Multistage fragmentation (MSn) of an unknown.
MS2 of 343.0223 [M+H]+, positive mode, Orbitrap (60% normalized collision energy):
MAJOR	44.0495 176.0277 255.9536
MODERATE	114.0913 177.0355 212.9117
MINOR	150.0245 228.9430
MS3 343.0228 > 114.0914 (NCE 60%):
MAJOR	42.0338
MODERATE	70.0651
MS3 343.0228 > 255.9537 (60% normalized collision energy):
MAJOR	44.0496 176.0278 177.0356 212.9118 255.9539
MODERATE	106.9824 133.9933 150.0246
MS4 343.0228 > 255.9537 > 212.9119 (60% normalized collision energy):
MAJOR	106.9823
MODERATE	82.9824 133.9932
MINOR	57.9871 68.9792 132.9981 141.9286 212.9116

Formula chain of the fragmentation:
C12H16BrN4OS+ -(C6H4BrN3S)-> C6H12NO+
C12H16BrN4OS+ -(C4H9NO)-> C8H7BrN3S+ -(C2H5N)-> C6H2BrN2S+
- Molecular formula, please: C12H15BrN4OS
- Deduced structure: Brc1cc2ncnc(NCCN3CCOCC3)c2s1
